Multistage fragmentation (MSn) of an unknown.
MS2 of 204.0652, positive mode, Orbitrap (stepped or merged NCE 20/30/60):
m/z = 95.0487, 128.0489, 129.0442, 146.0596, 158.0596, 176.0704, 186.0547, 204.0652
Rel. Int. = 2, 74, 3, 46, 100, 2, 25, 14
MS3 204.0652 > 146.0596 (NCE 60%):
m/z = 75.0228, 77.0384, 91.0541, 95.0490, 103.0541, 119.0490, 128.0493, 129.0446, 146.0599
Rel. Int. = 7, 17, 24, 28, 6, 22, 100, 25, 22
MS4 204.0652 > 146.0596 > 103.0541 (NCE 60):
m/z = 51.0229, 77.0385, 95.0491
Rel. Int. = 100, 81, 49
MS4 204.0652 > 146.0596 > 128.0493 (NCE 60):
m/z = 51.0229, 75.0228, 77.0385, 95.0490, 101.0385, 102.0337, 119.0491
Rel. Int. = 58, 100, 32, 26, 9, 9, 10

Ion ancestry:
C11H10NO3+ -(C2H2O2)-> C9H8NO+ -(CHNO)-> C8H7+
C11H10NO3+ -(C2H2O2)-> C9H8NO+ -(H2O)-> C9H6N+
What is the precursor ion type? [M+H]+. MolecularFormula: C11H9NO3. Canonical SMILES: O=C(O)Cn1ccc2ccccc2c1=O. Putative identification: 2-(1-OXOISOQUINOLIN-2(1H)-YL)ACETIC ACID.
